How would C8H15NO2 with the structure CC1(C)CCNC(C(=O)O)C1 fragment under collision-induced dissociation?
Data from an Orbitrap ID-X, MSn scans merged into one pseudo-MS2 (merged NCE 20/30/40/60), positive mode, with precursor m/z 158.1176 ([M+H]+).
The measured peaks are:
56.049 86, 80.024 13, 112.112 100, 158.118 57
